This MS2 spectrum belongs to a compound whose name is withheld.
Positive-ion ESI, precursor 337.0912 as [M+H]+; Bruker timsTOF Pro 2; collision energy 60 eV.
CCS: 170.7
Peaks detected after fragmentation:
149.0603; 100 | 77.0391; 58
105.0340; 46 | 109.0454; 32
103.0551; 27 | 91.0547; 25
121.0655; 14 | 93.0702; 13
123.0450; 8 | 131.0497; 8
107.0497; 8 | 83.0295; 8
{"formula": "C17H17FO4S", "smiles": "COc1ccc(F)cc1CS(=O)Cc1cccc2c1OCCO2", "name": "5-{[(5-fluoro-2-methoxyphenyl)methanesulfinyl]methyl}-2,3-dihydro-1,4-benzodioxine"}
